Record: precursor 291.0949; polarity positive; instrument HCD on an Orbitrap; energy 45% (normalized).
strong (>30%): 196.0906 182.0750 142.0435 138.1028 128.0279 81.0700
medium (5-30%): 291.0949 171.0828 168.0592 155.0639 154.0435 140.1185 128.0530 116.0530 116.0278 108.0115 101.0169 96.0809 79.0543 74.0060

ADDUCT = [M+H]+
CANDIDATE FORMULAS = C10H15F5N2S (0.0 ppm), C18H14N2S (-0.5 ppm), C17H16ClFO (+0.9 ppm), C10H18N4O2S2 (+1.7 ppm); 22 CHNOPSFCl formulas within 5 ppm
FORMULA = C10H18N4O2S2
SMILES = C1CCN(c2nc(C)ns2)C(CNS(C)(=O)=O)C1
